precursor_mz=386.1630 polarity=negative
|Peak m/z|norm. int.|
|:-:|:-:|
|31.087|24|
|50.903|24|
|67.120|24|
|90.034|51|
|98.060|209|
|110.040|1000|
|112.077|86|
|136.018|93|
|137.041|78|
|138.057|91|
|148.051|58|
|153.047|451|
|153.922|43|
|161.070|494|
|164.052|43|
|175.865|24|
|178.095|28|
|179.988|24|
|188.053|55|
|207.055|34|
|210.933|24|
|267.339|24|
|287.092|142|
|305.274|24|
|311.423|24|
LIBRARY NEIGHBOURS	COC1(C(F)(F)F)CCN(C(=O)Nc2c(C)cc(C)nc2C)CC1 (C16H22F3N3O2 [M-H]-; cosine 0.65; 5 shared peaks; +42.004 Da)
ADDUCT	[M-H]-
FORMULA	C19H22FN5O3
SMILES	CCN1C(=O)CCC(C(=O)Nc2ccc(F)c(C(N)=O)c2)C1c1cnn(C)c1
INSTRUMENT	Bruker timsTOF Pro 2
COLLISION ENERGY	60 eV
CCS	199.6
